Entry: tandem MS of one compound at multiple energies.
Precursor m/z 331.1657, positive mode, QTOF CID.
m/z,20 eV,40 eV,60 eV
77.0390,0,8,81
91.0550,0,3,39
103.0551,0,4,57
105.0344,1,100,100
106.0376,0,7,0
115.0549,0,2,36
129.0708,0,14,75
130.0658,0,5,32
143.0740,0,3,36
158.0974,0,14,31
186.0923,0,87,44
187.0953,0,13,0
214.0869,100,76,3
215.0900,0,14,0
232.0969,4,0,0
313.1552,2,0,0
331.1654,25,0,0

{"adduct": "[M+H]+", "fragments": "214.0869 C13H12NO2+; 186.0923 C12H12NO+; 158.0974 C11H12N+; 143.0740 C10H9N+; 130.0658 C9H8N+; 77.0390 C6H5+", "formula": "C18H22N2O4", "smiles": "o1c(-c2ccccc2)cnc1CCCC(=O)NC(C(=O)O)C(C)C"}
